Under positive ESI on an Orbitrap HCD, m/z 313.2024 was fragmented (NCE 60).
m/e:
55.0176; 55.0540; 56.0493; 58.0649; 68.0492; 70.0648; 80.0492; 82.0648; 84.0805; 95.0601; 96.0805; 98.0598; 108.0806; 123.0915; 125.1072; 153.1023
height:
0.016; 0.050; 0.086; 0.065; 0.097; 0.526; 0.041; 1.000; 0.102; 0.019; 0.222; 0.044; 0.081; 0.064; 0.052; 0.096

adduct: [M+H]+
formula: C18H24N4O
groups: lactam, tertiary amine, benzene ring, imidazole
smiles: CC(C)c1nc2ccccc2n1C1CN(C2CCCNC2=O)C1
